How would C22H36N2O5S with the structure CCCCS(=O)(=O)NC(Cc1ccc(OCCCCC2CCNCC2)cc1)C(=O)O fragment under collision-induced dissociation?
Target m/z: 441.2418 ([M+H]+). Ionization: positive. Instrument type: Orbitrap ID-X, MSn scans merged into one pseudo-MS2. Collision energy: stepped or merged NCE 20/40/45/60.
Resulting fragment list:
5-30% | 56.049 / 67.054 / 68.049 / 82.065 / 84.081 / 126.128 / 260.201
30-100% | 98.096 / 138.128 / 140.143 / 276.196 / 441.242
